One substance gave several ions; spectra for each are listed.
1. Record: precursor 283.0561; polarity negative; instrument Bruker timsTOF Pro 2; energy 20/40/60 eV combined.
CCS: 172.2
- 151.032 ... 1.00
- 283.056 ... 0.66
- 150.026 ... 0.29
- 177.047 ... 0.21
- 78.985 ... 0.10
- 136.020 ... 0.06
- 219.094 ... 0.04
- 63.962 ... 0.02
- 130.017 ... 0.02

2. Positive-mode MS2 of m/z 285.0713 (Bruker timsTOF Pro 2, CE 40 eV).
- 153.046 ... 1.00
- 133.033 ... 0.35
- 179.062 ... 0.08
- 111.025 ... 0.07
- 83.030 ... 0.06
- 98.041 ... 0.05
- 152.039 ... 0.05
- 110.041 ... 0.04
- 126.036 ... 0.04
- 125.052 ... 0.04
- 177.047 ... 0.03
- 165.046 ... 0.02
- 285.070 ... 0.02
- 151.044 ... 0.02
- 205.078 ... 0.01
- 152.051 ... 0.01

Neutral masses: 284.0634 from 283.0561 as [M-H]-, 284.0640 from 285.0713 as [M+H]+.
- Which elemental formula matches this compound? C12H13FN2O3S
- Exercise: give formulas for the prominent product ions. from the [M+H]+ precursor, 179.062 C9H8FN2O+; 153.046 C7H6FN2O+; 133.033 C5H9O2S+; 125.052 C6H6FN2+; 110.041 C6H5FN+
- What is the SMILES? c1cc2nc(NC3CS(=O)(=O)CC3C)oc2cc1F
- Which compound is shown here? rac-(3R,4S)-3-[(6-fluoro-1,3-benzoxazol-2-yl)amino]-4-methyl-1lambda6-thiolane-1,1-dione
